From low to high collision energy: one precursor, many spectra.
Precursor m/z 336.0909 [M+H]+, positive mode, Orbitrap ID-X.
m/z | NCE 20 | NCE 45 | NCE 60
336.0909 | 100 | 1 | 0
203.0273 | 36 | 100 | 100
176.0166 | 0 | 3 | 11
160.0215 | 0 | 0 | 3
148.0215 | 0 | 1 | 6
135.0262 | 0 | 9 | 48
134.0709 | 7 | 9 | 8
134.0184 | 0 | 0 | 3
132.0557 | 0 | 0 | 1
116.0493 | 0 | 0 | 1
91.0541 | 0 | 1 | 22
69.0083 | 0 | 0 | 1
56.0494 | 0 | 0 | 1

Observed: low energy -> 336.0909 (C17H14N5OS+) base peak; high energy -> 203.0273 (C10H7N2OS+) base peak.
Fragments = 203.0273 C10H7N2OS+
Formula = C17H13N5OS
Smiles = Cc1cn2nc(C(=O)Nc3nc(-c4ccccc4)cs3)ccc2n1
Name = 2-methyl-N-(4-phenyl-1,3-thiazol-2-yl)imidazo[1,2-b]pyridazine-6-carboxamide
